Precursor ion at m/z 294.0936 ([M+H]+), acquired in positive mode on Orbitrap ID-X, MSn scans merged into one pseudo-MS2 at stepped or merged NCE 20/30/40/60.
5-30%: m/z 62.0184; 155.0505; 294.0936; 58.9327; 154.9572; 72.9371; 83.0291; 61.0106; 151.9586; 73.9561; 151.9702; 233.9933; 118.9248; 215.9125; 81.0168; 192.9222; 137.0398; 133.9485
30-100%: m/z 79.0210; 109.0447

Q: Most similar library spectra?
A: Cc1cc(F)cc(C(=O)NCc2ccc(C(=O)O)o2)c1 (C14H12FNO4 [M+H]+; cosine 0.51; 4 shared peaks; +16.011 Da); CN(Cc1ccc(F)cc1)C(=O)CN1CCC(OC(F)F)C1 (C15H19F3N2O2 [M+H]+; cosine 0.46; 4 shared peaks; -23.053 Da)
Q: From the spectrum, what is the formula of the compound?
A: C15H13F2NO3
Q: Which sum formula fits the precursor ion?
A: C15H14F2NO3+
Q: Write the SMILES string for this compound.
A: CCc1cc(O)c(Oc2ccc(C(N)=O)cc2F)cc1F
